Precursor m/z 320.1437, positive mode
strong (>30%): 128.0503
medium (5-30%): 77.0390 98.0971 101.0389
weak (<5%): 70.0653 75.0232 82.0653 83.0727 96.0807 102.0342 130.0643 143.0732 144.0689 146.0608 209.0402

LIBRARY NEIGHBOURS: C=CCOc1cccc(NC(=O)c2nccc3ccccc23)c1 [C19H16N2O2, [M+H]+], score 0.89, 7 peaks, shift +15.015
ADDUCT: [M+H]+
CANDIDATE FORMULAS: C16H21N3O2S (+3.1 ppm), C15H23ClFNO3 (+4.3 ppm), C10H24Cl2FN5O (+7.0 ppm), C11H19F2N7S (-8.3 ppm); 43 CHNOPSFCl formulas within 10 ppm
FORMULA: C16H21N3O2S
DIAGNOSTIC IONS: 77.0390 = phenyl
NAME: 1-[3-methyl-1-(quinoline-5-sulfonyl)piperidin-2-yl]methanamine
SMILES: C1CCN(S(=O)(=O)c2cccc3ncccc23)C(CN)C1C
INSTRUMENT: Bruker timsTOF Pro 2
COLLISION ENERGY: 60 eV
CCS: 174.5
